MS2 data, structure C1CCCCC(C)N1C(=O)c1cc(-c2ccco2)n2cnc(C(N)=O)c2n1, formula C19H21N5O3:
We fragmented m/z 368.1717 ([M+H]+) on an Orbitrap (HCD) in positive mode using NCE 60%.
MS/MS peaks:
55.0541(53) [C4H7+] 67.0541(7) [C5H7+] 69.0697(7) [C5H9+] 95.0854(6) [C7H11+] 112.1119(23) [C7H14N+] 118.0286(68) 129.0446(7) 138.0297(26) 140.1069(6) [C8H14NO+] 156.0555(18) [C9H6N3+] 184.0505(20) [C10H6N3O+] 202.0609(8) 212.0455(99) [C11H6N3O2+] 228.0404(12) 230.0561(100)
